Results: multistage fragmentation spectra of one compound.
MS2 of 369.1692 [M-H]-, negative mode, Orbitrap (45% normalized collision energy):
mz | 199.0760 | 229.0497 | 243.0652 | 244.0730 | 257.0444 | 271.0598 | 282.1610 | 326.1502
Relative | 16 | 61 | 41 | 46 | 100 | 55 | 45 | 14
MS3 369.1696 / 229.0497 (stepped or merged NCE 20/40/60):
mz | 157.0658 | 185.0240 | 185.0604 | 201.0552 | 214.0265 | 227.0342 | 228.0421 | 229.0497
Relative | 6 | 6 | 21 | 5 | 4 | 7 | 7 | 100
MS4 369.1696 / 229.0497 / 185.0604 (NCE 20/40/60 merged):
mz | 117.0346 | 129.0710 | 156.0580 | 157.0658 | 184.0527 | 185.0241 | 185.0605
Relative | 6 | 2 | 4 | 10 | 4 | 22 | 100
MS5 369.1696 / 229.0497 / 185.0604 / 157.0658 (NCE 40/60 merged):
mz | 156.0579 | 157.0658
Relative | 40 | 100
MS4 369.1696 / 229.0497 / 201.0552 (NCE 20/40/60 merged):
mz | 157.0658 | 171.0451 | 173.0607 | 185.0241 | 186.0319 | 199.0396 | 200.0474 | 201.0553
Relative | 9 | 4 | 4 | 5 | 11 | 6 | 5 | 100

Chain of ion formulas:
C22H25O5-, minus C9H16O gives C13H9O4-, minus CO2 gives C12H9O2-, minus CO gives C11H9O-
C22H25O5-, minus C9H16O gives C13H9O4-, minus CO gives C12H9O3-
FORMULA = C22H26O5
CLASS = Organoheterocyclic compounds / Naphthofurans
SMILES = COC1=C(C)C(=O)c2c(cc(O)c3c2OC(C)C3(C)CCC=C(C)C)C1=O
NAME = Furaquinocin C
